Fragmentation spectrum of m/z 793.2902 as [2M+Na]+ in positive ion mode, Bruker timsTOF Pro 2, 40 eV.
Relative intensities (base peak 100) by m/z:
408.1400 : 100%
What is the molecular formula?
C19H22F3NO4
Parent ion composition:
C38H44F6N2NaO8+
